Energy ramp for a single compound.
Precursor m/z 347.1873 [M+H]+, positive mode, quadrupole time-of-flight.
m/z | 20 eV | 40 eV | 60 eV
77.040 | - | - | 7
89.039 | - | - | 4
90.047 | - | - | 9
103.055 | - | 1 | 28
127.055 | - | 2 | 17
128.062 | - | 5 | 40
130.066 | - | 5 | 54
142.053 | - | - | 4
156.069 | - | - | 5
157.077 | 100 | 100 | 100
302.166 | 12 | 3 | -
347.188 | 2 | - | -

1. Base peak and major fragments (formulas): 302.166 C20H20N3+; 157.077 C10H9N2+; 130.066 C9H8N+; 128.062 C10H8+; 127.055 C10H7+; 103.055 C8H7+
2. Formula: C21H22N4O
3. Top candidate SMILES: CC1CC(C(N)=O)c2ccccc2N1Cc1ccc(-n2cccn2)cc1
4. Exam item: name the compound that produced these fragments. 2-methyl-1-{[4-(1H-pyrazol-1-yl)phenyl]methyl}-1,2,3,4-tetrahydroquinoline-4-carboxamide
